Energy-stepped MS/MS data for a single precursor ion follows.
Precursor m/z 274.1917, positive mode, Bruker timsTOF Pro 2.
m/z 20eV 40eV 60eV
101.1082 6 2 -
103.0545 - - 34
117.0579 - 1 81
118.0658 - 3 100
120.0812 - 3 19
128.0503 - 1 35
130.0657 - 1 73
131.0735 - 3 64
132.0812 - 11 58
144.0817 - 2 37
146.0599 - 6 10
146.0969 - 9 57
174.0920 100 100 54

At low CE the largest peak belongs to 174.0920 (C11H12NO+); by high CE, 118.0658 (C8H8N+) is largest.
{"adduct": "[M+H]+", "fragments": "174.0920 C11H12NO+, 146.0969 C10H12N+, 144.0817 C10H10N+, 132.0812 C9H10N+, 131.0735 C9H9N+, 130.0657 C9H8N+, 128.0503 C9H6N+, 120.0812 C8H10N+", "formula": "C16H23N3O", "smiles": "CC(NCC1CCNC1)c1ccc2c(c1)CCC(=O)N2"}
